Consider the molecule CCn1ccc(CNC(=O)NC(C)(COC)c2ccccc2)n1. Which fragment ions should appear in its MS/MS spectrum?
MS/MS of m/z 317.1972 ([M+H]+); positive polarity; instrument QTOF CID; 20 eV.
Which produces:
81.0460; 3 <C4H5N2+>
109.0769; 100 <C6H9N2+>
117.0711; 6 <C9H9+>
126.1034; 73 <C6H12N3+>
149.0970; 50 <C10H13O+>
152.0830; 6 <C7H10N3O+>
169.1093; 25 <C7H13N4O+>
CCS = 174.5
